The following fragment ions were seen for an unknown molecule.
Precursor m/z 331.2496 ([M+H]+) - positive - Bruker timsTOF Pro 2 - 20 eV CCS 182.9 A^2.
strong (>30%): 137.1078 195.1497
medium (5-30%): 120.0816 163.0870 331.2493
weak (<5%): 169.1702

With [M+H]+ as the ion type, we get M = 331.2496 - 1.0073 = 330.2423.
11 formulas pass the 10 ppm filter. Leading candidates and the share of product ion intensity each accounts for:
C19H30N4O +1.1 ppm, 100%
C16H31FN4O2 -2.4 ppm, 92%
C17H35N2O2P -3.9 ppm, 92%
C12H27FN10 +5.8 ppm, 64%
C16H34N4OS -9.1 ppm, 92%
Scoring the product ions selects C19H30N4O (mass error +1.1 ppm, RDBE 7).
Fragment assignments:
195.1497 C11H19N2O+, loss of C8H12N2
169.1702 C10H21N2+, loss of C9H10N2O
163.0870 C9H11N2O+, loss of C10H20N2
137.1078 C8H13N2+, loss of C11H18N2O
120.0816 C8H10N+, loss of C11H21N3O
Annotation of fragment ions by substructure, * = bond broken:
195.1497 *C(=O)NC1CCCCC12CCNCC2
169.1702 *NC1CCCCC12CCNCC2
163.0870 *C(=O)NCc1ccc(C)c(C)n1
137.1078 *NCc1ccc(C)c(C)n1
Spectrum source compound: Cc1ccc(CNC(=O)NC2CCCCC23CCNCC3)nc1C, C19H30N4O.
